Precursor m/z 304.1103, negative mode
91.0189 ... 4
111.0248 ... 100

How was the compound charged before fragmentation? [M-H]-. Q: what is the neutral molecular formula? C15H16FN3O3. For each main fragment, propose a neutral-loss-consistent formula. 111.0248 C6H4FO-; 91.0189 C6H3O-. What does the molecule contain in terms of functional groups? amide; benzene ring; pyrimidine; aryl fluoride. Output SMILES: Cc1cc(=O)n(CC(=O)NCCOc2ccc(F)cc2)cn1. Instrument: Orbitrap ID-X. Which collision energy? NCE 15/20/60 merged.
